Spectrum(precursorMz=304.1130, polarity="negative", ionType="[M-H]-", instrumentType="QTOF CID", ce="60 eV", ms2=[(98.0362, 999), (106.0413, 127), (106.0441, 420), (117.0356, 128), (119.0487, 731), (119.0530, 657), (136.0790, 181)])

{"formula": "C15H19N3O2S", "rdbe": "8", "smiles": "CCc1cnc(CNC(=O)NCCc2ccc(O)cc2)s1"}
